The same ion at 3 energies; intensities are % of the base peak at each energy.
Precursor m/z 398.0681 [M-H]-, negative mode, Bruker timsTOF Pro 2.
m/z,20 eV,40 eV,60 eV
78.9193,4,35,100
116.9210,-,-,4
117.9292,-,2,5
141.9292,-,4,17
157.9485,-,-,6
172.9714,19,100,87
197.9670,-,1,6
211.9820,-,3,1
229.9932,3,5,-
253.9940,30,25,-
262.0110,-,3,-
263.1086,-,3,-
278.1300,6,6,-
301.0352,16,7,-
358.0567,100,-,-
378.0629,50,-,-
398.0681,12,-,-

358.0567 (C17H17BrN3O-) dominates at low energy and 78.9193 (Br-) at high energy.
Question: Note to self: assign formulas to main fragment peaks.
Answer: 378.0629 C17H18BrFN3O-; 358.0567 C17H17BrN3O-; 253.9940 C9H9BrN3O-; 172.9714 C5H6BrN2-; 141.9292 C4HBrN-; 78.9193 Br-
Question: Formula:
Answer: C17H20BrF2N3O
Question: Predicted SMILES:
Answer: CCc1n[nH]c(C(=O)N(C)C(CCc2ccccc2)C(F)F)c1Br
